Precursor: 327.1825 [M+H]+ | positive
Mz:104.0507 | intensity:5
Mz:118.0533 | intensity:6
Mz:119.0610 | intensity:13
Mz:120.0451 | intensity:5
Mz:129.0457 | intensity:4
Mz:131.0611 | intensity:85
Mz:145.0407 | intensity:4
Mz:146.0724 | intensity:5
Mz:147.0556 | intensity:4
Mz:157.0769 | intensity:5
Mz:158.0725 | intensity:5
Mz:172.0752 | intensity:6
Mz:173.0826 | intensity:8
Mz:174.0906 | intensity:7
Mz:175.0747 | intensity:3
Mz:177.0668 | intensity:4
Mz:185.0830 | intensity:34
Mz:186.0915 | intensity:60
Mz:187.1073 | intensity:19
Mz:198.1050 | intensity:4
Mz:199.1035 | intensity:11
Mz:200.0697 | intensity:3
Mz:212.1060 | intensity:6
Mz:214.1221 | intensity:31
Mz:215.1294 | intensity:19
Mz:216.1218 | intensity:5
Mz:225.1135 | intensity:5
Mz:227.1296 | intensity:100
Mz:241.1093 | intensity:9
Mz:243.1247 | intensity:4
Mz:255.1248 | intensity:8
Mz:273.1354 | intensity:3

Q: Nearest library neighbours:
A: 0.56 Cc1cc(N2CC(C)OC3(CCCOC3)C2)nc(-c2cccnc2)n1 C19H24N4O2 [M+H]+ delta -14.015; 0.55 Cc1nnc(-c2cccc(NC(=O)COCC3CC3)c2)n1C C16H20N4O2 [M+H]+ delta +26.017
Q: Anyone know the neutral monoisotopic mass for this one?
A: 326.1743
Q: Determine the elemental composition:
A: C18H22N4O2
Q: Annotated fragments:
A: 241.1093 C13H13N4O+, 227.1296 C13H15N4+, 215.1294 C12H15N4+, 186.0915 C12H12NO+, 185.0830 C10H9N4+
Q: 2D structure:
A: O=C(COCC1CC1)Nc1ccc(-c2nnc3n2CCCC3)cc1
Q: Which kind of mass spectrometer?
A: Bruker timsTOF Pro 2
Q: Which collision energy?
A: 60 eV
Q: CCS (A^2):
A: 190.4
